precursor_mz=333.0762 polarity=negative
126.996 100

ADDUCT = [M-H]-
CANDIDATE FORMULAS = C15H15ClN4O3 (+0.6 ppm), C10H16Cl2N8O (+3.2 ppm), C14H19ClO7 (+4.6 ppm), C18H19FOS2 (-8.0 ppm); 98 CHNOPSFCl formulas within 10 ppm
FORMULA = C15H15ClN4O3
SMILES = CC(CNC(=O)c1nccnc1C(N)=O)Oc1ccc(Cl)cc1
NAME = N2-[(2S)-2-(4-chlorophenoxy)propyl]pyrazine-2,3-dicarboxamide
INSTRUMENT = Bruker timsTOF Pro 2
COLLISION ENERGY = 20 eV
CCS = 179.8
